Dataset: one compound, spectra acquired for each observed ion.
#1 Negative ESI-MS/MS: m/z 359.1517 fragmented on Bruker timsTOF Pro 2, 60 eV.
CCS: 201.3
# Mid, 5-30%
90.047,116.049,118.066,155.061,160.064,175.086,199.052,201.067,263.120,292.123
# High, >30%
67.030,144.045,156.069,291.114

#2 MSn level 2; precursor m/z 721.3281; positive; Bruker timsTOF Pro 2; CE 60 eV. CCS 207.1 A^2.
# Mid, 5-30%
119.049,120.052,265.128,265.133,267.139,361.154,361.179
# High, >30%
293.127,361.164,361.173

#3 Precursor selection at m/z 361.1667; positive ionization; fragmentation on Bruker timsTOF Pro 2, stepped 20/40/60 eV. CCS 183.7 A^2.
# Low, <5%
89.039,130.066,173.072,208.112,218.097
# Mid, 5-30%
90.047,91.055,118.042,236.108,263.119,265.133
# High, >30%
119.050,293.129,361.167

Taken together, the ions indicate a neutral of 360.1590 from 359.1517 as [M-H]-; 360.1604 from 721.3281 as [2M+H]+; 360.1594 from 361.1667 as [M+H]+.
Anyone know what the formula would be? C21H20N4O2
For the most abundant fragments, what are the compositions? from the [M-H]- precursor, 292.123 C18H16N2O2-; 291.114 C18H15N2O2-; 156.069 C10H8N2-; 144.045 C9H6NO-; 67.030 C3H3N2-
Proposed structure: c1cc(Cn2ccnc2)ccc1C(=O)Nc1ccc2c(c1)C(=O)N(C)CC2
